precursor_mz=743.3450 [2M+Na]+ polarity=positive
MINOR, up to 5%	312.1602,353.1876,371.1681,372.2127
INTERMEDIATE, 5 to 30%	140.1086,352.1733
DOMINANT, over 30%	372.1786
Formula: C19H22F2N4O
Precursor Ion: C38H44F4N8NaO2+
Fragments: 140.1086 C8H14NO+
Smiles: O=C(NC1CCC(C(F)F)CC1)N1Cc2cnn(-c3ccccc3)c2C1
Instrument: Bruker timsTOF Pro 2
Collision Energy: 40 eV
Ccs: 250.1
